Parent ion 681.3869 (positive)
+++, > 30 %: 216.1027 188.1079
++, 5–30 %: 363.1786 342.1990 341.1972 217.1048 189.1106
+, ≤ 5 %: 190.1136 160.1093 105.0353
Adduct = [2M+H]+
Formula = C19H24N4O2
Fragments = 341.1972 C19H25N4O2+; 216.1027 C13H14NO2+; 188.1079 C12H14NO+
Smiles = CC(C)n1cc(NC(=O)C(c2ccccc2)N2CCCCC2=O)cn1
Instrument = Bruker timsTOF Pro 2
Collision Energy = 20/40/60 eV combined
Ccs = 260.8
